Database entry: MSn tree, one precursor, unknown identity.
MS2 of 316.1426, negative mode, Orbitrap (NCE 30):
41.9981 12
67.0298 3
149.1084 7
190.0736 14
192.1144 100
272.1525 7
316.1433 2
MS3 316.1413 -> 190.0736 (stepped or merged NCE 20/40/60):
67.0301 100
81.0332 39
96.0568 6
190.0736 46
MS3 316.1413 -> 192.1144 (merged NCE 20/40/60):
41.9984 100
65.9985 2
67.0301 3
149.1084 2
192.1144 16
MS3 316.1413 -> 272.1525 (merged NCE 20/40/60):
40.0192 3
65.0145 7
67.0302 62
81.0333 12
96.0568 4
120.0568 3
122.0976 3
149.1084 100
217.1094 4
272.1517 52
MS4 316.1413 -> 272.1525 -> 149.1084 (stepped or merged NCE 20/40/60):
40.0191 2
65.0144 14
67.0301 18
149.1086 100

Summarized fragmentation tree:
C15H18N5O3- -(C7H10O2)-> C8H8N5O-
C15H18N5O3- -(C5H4N2O2)-> C10H14N3O-
C15H18N5O3- -(CO2)-> C14H18N5O- -(C5H5N3O)-> C9H13N2-
Anyone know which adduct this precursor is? [M-H]-. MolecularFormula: C15H19N5O3. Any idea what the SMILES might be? O=C(O)Cn1ccc(NC(=O)c2cnn(C3CCCCC3)c2)n1.
